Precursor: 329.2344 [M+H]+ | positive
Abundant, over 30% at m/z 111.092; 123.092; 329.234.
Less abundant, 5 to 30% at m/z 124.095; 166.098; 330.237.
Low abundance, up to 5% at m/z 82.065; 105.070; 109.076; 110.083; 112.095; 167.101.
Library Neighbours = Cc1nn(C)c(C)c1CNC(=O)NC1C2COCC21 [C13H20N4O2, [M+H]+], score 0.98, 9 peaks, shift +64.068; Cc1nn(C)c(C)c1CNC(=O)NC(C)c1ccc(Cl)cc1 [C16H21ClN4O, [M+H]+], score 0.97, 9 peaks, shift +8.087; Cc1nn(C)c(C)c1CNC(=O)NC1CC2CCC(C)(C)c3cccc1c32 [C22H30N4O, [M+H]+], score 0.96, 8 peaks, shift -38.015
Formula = C19H28N4O
Fragments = 166.098 C8H12N3O+; 123.092 C7H11N2+; 111.092 C6H11N2+
Smiles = Cc1nn(C)c(C)c1CNC(=O)NCc1ccccc1CC(C)C
Instrument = Bruker timsTOF Pro 2
Collision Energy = stepped 20/40/60 eV
Ccs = 183.5
